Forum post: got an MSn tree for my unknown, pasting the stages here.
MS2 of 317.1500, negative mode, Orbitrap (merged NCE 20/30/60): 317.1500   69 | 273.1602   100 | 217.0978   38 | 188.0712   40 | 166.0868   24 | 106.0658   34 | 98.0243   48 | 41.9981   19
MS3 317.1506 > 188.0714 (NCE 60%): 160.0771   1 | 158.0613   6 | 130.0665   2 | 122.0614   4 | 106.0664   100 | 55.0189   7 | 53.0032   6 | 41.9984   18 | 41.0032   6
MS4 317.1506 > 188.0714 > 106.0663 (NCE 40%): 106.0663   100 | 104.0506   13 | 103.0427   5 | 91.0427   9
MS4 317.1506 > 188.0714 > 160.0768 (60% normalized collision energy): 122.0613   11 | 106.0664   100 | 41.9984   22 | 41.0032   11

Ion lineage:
C17H21N2O4- -(C6H11NO2)-> C11H10NO2- -(C4H2O2)-> C7H8N-
C17H21N2O4- -(C6H11NO2)-> C11H10NO2- -(CO)-> C10H10NO-
Adduct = [M-H]-
Formula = C17H22N2O4
Smiles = Cc1ccc(NC(=O)C2CC(=O)N(CC(C)C)C2)cc1C(=O)O
